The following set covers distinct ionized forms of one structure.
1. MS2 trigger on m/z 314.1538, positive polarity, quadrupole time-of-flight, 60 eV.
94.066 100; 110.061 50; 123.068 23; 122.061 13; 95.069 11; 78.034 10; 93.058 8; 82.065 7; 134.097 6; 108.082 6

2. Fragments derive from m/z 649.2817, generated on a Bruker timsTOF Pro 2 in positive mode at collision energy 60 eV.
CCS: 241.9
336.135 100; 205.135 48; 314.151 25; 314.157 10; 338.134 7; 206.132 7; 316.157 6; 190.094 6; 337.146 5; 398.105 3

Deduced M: 313.1465 from 314.1538 as [M+H]+, 313.1462 from 649.2817 as [2M+Na]+.
1. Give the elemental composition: C14H23N3O3S
2. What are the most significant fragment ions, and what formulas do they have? from the [M+H]+ precursor, 123.068 C7H9NO+, 122.061 C7H8NO+, 110.061 C6H8NO+, 94.066 C6H8N+, 78.034 C5H4N+
3. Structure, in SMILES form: CCS(=O)(=O)NC1CCCN(Cc2ccn(C)c(=O)c2)C1
